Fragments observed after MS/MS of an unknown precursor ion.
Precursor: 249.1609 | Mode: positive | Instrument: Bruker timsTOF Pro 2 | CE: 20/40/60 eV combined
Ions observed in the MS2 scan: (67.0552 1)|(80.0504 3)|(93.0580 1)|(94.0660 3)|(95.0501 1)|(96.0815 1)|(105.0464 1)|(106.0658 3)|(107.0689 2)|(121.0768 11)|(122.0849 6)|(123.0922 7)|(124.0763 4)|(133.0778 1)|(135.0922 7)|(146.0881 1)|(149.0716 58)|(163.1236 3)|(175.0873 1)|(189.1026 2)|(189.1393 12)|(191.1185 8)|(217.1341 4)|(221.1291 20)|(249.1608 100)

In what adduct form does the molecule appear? [M+H]+
What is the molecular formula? C14H20N2O2
Identify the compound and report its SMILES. c1(NC(=O)C2(COC)CCC2)ccc(C)nc1C
What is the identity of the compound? N-(2,6-dimethylpyridin-3-yl)-1-(methoxymethyl)cyclobutane-1-carboxamide
